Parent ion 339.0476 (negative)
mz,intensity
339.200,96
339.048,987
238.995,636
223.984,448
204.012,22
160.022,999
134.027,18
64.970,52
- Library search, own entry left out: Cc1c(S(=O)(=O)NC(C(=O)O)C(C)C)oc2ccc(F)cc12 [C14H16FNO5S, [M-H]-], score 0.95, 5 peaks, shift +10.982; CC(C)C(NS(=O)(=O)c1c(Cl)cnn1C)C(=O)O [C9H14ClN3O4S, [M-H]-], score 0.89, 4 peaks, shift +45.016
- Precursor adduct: [M-H]-
- Possible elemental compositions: C14H16N2O4S2 (-0.8 ppm), C9H17ClN6O2S2 (+1.7 ppm), C11H14F2N2O6S (+2.4 ppm); 59 CHNOPSFCl formulas within 5 ppm
- Determine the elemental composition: C14H16N2O4S2
- Functional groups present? carboxylic acid; sulfonamide; benzene ring; thiazole
- What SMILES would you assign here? CC(C)C(NS(=O)(=O)c1cnc(-c2ccccc2)s1)C(=O)O
- MS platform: Orbitrap ID-X
- Collision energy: NCE 20%
